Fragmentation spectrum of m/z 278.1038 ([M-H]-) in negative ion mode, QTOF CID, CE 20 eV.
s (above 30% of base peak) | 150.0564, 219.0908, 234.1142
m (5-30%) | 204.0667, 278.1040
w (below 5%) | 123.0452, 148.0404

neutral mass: 279.1107
precursor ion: C14H16NO5-
fragments: 234.1142 C13H16NO3-, 219.0908 C12H13NO3-, 204.0667 C11H10NO3-, 150.0564 C8H8NO2-
formula: C14H17NO5
rdbe: 7
smiles: COc1ccc(CNC(=O)C2(C(=O)O)CC2)cc1OC
